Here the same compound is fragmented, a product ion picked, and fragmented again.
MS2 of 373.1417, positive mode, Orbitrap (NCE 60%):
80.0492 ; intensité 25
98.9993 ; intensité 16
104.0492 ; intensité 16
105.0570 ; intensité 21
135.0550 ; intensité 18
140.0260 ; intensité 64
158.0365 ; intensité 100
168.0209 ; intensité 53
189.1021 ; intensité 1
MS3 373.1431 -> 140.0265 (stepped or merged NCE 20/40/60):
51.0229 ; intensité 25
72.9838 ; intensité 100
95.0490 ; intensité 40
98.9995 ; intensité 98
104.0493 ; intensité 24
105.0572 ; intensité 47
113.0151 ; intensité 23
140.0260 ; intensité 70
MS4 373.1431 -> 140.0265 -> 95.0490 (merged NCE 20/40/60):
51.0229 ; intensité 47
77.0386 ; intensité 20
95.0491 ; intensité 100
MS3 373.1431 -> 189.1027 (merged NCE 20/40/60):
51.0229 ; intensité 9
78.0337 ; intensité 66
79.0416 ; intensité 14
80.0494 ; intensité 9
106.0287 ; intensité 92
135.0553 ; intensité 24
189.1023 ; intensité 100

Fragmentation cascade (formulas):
C19H22ClN4O2+ -(C12H15N3O2)-> C7H7ClN+
C19H22ClN4O2+ -(C8H9ClN2O)-> C11H13N2O+
ADDUCT: [M+H]+
FORMULA: C19H21ClN4O2
SMILES: c1cc(Cl)c(C(=O)NC2CCN(C(=O)c3ccncc3)CC2)cc1NC
